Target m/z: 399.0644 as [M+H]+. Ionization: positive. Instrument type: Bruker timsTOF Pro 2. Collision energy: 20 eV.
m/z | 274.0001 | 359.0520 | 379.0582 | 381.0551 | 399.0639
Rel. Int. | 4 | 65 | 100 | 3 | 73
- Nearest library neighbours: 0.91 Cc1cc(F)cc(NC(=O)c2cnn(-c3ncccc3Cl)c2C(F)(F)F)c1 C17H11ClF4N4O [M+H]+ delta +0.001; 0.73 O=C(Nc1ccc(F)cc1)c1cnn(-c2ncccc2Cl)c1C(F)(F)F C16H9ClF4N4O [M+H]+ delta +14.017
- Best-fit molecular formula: C17H11ClF4N4O
- Best-matching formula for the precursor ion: C17H12ClF4N4O+
- Candidate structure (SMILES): Cc1ccc(F)c(NC(=O)c2cnn(-c3ncccc3Cl)c2C(F)(F)F)c1
